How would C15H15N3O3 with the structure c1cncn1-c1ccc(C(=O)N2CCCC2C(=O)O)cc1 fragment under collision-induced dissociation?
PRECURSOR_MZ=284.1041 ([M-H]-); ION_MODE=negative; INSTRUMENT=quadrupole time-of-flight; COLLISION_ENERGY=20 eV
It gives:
mz 143.0614; height 1000
mz 240.1139; height 646
mz 284.1052; height 569
mz 238.0981; height 527
mz 212.0825; height 420
mz 210.0671; height 56
mz 171.0592; height 39
mz 96.0451; height 30
Ion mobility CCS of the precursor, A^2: 172.5
